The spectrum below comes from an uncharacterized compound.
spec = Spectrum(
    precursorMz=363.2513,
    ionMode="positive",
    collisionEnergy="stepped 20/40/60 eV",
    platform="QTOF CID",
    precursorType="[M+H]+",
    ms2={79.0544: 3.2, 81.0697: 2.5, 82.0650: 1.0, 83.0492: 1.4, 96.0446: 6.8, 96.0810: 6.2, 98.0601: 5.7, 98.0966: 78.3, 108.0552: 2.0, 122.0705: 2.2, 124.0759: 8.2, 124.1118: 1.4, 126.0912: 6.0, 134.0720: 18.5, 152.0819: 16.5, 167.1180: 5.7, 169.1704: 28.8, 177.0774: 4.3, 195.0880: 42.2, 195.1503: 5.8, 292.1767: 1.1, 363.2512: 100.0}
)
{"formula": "C18H30N6O2", "name": "N-{[5-(oxolan-2-yl)-4H-1,2,4-triazol-3-yl]methyl}-4-(pyrrolidin-1-yl)azepane-1-carboxamide", "smiles": "O=C(NCc1nnc(C2CCCO2)[nH]1)N1CCCC(N2CCCC2)CC1"}
